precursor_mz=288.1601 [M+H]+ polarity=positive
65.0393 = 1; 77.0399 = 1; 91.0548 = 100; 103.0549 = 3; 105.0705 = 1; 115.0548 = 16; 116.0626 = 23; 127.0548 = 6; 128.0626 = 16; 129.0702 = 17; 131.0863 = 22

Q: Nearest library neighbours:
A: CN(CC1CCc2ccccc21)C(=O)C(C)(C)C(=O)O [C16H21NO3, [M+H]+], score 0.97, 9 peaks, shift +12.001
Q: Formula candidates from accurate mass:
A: C9H23ClFN5O2 (+1.4 ppm), C17H21NO3 (+2.4 ppm), C7H19F2N7O3 (+3.8 ppm), C11H23F2NO5 (-5.6 ppm), C15H18FN5 (-6.3 ppm); 16 CHNOPSFCl formulas within 10 ppm
Q: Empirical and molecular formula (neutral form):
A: C17H21NO3
Q: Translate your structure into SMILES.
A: N(C)(CC1CCc2ccccc21)C(=O)C1(C(=O)O)CCC1
Q: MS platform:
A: Bruker timsTOF Pro 2
Q: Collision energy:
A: 60 eV
Q: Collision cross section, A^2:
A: 162.9
